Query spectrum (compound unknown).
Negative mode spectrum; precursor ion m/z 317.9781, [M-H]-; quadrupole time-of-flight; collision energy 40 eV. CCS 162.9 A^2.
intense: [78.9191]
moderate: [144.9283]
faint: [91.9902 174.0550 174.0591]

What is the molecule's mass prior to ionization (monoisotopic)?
318.9855
Precursor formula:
C11H10BrFNO4-
Determine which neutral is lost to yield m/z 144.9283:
C7H8FNO3
What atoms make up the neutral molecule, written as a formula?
C11H11BrFNO4
Calc. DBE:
6
Functional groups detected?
carboxylic acid; amide; pyrrolidine; furan; aryl bromide
Q: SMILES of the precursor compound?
C(=O)(O)C1(CF)CCN(C(=O)c2occc2Br)C1
